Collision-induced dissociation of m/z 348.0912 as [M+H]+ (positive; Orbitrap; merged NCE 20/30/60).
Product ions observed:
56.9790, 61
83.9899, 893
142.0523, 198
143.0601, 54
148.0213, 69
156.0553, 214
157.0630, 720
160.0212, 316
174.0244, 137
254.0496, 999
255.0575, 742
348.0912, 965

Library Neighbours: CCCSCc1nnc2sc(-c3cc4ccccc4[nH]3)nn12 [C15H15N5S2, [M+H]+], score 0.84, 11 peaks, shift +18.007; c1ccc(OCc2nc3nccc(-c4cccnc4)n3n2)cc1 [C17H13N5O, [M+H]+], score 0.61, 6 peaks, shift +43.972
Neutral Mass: 347.0841
Formula: C18H13N5OS
Precursor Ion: C18H14N5OS+
Fragments: 254.0496 C12H8N5S+
Rdbe: 15
Smiles: c1(-c2cc3ccccc3[nH]2)nn2c(COc3ccccc3)nnc2s1
